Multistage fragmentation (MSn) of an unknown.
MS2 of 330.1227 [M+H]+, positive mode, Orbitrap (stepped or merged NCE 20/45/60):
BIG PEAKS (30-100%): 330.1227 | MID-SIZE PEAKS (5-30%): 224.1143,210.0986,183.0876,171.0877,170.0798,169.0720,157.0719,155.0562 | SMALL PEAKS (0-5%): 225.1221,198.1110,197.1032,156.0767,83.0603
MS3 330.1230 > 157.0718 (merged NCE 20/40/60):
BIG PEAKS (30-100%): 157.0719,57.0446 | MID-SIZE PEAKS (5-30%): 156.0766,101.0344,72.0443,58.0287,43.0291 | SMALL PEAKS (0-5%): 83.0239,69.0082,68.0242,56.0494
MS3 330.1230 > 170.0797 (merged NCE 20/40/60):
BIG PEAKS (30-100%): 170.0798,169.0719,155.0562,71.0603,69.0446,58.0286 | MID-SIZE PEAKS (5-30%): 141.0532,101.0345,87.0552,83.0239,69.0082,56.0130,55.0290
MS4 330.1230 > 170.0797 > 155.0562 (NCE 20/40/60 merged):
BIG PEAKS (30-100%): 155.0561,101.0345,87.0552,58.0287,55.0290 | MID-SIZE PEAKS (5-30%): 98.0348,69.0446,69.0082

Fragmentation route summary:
C12H20N5O4S+ -(C7H11NO2S)-> C5H9N4O2+
C12H20N5O4S+ -(C6H10NO2S)-> C6H10N4O2+ -(CH3)-> C5H7N4O2+
{"formula": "C12H19N5O4S", "smiles": "c1(OC)nc(OC)nc(N2CCN(S(=O)(=O)C3CC3)CC2)n1"}
